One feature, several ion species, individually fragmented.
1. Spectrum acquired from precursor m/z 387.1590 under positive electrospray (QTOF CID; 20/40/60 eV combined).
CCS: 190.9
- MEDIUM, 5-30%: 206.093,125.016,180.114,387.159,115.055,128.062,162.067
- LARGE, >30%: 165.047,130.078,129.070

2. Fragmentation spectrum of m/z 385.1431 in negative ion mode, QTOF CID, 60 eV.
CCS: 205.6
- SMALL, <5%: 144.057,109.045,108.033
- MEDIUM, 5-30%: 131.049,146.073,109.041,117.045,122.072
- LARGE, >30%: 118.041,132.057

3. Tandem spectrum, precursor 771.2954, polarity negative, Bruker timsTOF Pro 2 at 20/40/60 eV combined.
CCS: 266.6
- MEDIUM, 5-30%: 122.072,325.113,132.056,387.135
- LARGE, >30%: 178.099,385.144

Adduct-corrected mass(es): 386.1517 from 387.1590 as [M+H]+, 386.1504 from 385.1431 as [M-H]-, 386.1513 from 771.2954 as [2M-H]-.
1. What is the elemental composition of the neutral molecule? C20H23ClN4O2
2. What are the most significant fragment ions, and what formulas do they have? from the [M-H]- precursor, 146.073 C8H8N3-; 132.057 C7H6N3-; 118.041 C6H4N3-; 117.045 C7H5N2-; 109.041 C5H5N2O-
3. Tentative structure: O=C(Nc1cccnc1N1CCOCC1)NC(c1ccc(Cl)cc1)C1CC1
